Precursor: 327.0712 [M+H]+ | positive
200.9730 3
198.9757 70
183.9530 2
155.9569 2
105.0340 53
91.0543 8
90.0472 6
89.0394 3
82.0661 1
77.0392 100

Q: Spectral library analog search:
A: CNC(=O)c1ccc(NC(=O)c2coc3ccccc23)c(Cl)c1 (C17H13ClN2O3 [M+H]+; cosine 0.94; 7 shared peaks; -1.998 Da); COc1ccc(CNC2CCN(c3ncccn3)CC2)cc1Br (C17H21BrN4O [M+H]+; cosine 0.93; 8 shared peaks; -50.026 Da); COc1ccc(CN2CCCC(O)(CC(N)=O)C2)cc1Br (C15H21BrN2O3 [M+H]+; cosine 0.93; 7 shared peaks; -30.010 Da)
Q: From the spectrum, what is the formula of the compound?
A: C14H19BrN2O2
Q: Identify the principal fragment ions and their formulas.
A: 198.9757 C8H8BrO+, 105.0340 C7H5O+, 77.0392 C6H5+
Q: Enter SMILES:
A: COc1ccc(CN2CC(C)C(C(N)=O)C2)cc1Br
Q: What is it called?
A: (3S,4S)-1-[(3-bromo-4-methoxyphenyl)methyl]-4-methylpyrrolidine-3-carboxamide
Q: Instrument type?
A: Bruker timsTOF Pro 2
Q: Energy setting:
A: 60 eV
Q: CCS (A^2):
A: 171.2
